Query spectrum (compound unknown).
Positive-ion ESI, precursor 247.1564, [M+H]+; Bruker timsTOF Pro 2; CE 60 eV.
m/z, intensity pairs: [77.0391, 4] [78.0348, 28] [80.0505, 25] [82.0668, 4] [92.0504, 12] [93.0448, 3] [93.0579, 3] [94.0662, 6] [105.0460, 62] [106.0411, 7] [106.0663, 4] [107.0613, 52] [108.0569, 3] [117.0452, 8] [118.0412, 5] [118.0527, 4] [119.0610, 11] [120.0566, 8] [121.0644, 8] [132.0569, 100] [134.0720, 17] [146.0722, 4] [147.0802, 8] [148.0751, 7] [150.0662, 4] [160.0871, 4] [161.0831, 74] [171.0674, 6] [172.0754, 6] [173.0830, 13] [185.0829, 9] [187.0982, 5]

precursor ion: C13H19N4O+
fragments: 161.0831 C8H9N4+, 132.0569 C7H6N3+, 78.0348 C5H4N+
formula: C13H18N4O
rdbe: 7
smiles: COC1CCN(c2cc(C)cc3ncnn23)CC1
name: 4-methoxy-1-{7-methyl-[1,2,4]triazolo[1,5-a]pyridin-5-yl}piperidine
